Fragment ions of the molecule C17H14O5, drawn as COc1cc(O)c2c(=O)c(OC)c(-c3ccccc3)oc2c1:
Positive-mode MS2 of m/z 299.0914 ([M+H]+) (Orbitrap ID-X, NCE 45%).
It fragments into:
mz[284.0681]=100 [C16H12O5+]
mz[283.0603]=59 [C16H11O5+]
mz[256.0729]=20 [C15H12O4+]
mz[255.0650]=16 [C15H11O4+]
mz[299.0915]=16 [C17H15O5+]
mz[241.0494]=6 [C14H9O4+]
mz[213.0544]=6
mz[227.0703]=3 [C14H11O3+]
mz[105.0331]=3
